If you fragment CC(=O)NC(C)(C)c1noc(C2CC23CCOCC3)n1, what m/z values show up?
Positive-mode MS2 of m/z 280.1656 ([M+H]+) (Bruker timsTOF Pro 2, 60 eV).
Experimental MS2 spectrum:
moz=65.0397 y=2 | moz=77.0394 y=100 | moz=79.0550 y=12 | moz=81.0703 y=7 | moz=83.0497 y=2 | moz=91.0550 y=62 | moz=93.0708 y=7 | moz=95.0497 y=3 | moz=103.0541 y=2
Collision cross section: 167.5
